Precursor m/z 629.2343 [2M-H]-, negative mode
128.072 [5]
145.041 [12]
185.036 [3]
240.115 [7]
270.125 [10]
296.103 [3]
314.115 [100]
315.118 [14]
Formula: C16H17N3O4
Smiles: O=C(O)C1CCCCN1C(=O)Cn1ncc(=O)c2ccccc21
Name: (2R)-1-[2-(4-oxo-1,4-dihydrocinnolin-1-yl)acetyl]piperidine-2-carboxylic acid
Instrument: Bruker timsTOF Pro 2
Collision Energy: 40 eV
Ccs: 244.8
